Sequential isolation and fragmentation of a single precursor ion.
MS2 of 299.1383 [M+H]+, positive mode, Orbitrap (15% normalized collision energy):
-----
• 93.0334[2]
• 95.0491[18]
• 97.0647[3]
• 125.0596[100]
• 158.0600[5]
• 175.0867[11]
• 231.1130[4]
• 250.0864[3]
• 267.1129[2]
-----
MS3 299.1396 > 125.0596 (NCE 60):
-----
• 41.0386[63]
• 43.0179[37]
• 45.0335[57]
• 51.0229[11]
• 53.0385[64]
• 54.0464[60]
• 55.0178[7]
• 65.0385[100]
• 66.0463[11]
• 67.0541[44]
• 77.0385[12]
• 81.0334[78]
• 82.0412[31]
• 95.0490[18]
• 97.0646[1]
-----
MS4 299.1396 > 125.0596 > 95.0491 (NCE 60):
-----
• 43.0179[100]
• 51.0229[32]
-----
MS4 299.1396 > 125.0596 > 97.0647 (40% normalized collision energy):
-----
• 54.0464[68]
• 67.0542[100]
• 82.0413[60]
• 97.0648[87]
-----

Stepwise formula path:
C17H19N2O3+ -(C10H10N2O)-> C7H9O2+ -(CH2O)-> C6H7O+
C17H19N2O3+ -(C10H10N2O)-> C7H9O2+ -(CO)-> C6H9O+
Suggest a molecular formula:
C17H18N2O3
Translate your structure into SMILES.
C(OC)C(NC(=O)c1cc2cccc(C)c2[nH]1)c1ccco1
